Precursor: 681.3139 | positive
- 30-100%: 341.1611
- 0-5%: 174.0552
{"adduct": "[2M+H]+", "formula": "C18H20N4O3", "precursor_ion": "C36H41N8O6+", "fragments": "341.1611 C18H21N4O3+", "smiles": "O=C(CN1Cc2ccccc2C1=O)NC1CCCC1Oc1cn[nH]c1", "instrument": "Bruker timsTOF Pro 2", "collision_energy": "20 eV", "ccs": "247.1"}
